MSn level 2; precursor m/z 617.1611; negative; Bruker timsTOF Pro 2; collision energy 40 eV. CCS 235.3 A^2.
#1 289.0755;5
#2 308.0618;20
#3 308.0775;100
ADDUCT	[2M-H]-
FORMULA	C13H10F3N5O
